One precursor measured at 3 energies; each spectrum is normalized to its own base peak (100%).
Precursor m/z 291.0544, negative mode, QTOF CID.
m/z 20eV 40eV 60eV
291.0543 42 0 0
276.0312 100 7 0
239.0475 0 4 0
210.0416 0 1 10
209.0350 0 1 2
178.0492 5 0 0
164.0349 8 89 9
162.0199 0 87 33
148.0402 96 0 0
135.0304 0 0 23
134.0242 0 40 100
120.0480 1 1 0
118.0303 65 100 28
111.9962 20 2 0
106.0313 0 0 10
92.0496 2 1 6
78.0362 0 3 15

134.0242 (C7H4NO2-) becomes the base peak at high energy, while 276.0312 (C13H9ClN2O3-) holds that role at low energy.
Question: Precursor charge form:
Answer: [M-H]-
Question: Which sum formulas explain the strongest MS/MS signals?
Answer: 276.0312 C13H9ClN2O3-, 164.0349 C8H6NO3-, 162.0199 C8H4NO3-, 148.0402 C8H6NO2-, 134.0242 C7H4NO2-, 118.0303 C7H4NO-, 111.9962 C5H3ClN-, 106.0313 C6H4NO-
Question: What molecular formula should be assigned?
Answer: C14H13ClN2O3
Question: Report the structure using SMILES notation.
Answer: COc1ccc(NC(=O)c2ccncc2Cl)cc1CO
